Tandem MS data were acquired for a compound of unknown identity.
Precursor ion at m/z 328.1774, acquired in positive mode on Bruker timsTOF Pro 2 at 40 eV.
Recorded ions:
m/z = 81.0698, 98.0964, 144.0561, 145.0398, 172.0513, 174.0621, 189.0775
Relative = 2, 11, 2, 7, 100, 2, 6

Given [M+H]+, one obtains M = 328.1774 - 1.0073 = 327.1701 Da.
30 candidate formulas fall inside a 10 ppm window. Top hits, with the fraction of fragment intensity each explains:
C9H23ClFN9O +1.0 ppm, 98%
C17H21N5O2 +1.8 ppm, 99%
C15H20F3N5 +9.3 ppm, 99%
Coverage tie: C17H21N5O2 and C15H20F3N5. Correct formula C17H21N5O2, mass error +1.8 ppm, RDBE 10.
Top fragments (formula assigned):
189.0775 C9H9N4O+, loss of C8H13NO
172.0513 C9H6N3O+, loss of C8H16N2O
145.0398 C8H5N2O+, loss of C9H17N3O
98.0964 C6H12N+, loss of C11H10N4O2
Candidate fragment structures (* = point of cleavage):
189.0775 *NC(=O)c1cnn(-c2ccncc2)c1
172.0513 *C(=O)c1cnn(-c2ccncc2)c1
98.0964 *C1CCN(*)C(C)C1
Confirmed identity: N-(1-acetyl-2-methylpiperidin-4-yl)-1-(pyridin-4-yl)-1H-pyrazole-4-carboxamide, C17H21N5O2, CC(=O)N1CCC(NC(=O)c2cnn(-c3ccncc3)c2)CC1C
